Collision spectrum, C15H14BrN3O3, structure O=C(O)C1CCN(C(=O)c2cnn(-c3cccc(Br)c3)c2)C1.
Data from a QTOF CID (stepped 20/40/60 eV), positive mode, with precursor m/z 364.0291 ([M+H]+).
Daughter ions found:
364.030	18 (C15H15BrN3O3+)
248.966	100 (C10H6BrN2O+)
170.048	7 (C10H6N2O+)
154.950	3 (C6H4Br+)
142.054	14 (C9H6N2+)
115.042	4
